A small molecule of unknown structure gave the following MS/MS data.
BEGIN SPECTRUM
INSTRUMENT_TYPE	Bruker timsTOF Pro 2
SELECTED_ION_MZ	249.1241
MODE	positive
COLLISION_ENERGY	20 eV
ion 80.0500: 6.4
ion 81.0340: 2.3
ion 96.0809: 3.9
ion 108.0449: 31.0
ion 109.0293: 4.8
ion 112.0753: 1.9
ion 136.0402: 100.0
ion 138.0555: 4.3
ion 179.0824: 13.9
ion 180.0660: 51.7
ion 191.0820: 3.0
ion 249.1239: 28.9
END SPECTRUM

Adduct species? [M+H]+
Exact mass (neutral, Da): 248.1161
Deduce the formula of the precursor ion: C13H17N2O3+
Identify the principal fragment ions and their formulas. 180.0660 C9H10NO3+, 136.0402 C7H6NO2+, 108.0449 C6H6NO+
Assign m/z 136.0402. C7H6NO2+
Proposed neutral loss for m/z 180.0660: C4H7N
Elemental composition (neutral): C13H16N2O3
Sum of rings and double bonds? 7
Please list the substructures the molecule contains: amide, morpholine
Structure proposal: O=C(c1ocnc1C1CC1)N1CCOCC12CC2
Known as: 4-(4-cyclopropyl-1,3-oxazole-5-carbonyl)-7-oxa-4-azaspiro[2.5]octane
